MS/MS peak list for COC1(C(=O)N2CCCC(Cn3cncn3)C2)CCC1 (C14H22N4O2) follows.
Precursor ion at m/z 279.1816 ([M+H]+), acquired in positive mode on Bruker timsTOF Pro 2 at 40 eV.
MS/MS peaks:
	79.0545		5
	81.0703		4
	85.0653		100
	96.0811		8
	98.0970		31
	124.0759		9
	138.0921		4
	150.1284		6
	167.1295		11
	178.1230		33
	219.1605		4
	247.1552		7
CCS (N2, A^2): 165.3
